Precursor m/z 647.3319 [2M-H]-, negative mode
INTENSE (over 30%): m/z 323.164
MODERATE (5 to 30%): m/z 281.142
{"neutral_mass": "324.1699", "formula": "C17H20N6O", "fragments": "323.164 C17H19N6O-, 281.142 C16H17N4O-", "smiles": "CN(Cc1cc(=O)[nH]c(N)n1)C1CCN(c2ccc(C#N)cc2)C1", "name": "4-(3-{[(2-amino-6-oxo-1,6-dihydropyrimidin-4-yl)methyl](methyl)amino}pyrrolidin-1-yl)benzonitrile", "instrument": "Bruker timsTOF Pro 2", "collision_energy": "20/40/60 eV combined", "ccs": "245.7"}
